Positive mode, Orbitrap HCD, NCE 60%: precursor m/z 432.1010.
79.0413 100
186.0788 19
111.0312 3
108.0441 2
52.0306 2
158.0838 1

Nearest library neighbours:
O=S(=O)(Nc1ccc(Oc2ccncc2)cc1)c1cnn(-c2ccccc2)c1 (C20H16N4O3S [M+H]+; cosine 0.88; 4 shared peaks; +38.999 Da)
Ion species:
[M+H]+
Which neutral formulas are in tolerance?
C23H17N3O4S (-0.6 ppm), C20H21ClF3NO2S (+0.8 ppm), C22H15FN5O2P (-2.4 ppm), C17H28Cl2FNO2S2 (+3.4 ppm); 134 CHNOPSFCl formulas within 5 ppm
Formula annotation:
C23H17N3O4S
Exercise: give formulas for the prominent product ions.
79.0413 C5H5N+
Which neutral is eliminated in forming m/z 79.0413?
C18H13N2O4S
Proposed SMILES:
CN1C(=O)c2cccc3c(S(=O)(=O)Nc4ccc(Oc5ccncc5)cc4)ccc1c23
